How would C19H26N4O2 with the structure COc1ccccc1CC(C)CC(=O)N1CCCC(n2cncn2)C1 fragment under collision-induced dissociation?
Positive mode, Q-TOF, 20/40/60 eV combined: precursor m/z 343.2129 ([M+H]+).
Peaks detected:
- Peak: 84.081 / 100
- Peak: 153.114 / 35
- Peak: 343.213 / 32
- Peak: 121.066 / 24
- Peak: 191.107 / 21
- Peak: 91.055 / 14
- Peak: 274.180 / 9
- Peak: 173.096 / 5
Collision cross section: 175.5
